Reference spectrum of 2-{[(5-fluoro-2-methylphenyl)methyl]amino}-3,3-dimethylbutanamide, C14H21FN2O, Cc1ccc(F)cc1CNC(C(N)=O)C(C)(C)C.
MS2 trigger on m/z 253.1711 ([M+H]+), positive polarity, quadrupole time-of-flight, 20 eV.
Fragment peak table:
208.150 / 1.00
123.061 / 0.64
253.171 / 0.10
CCS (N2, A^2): 158.5
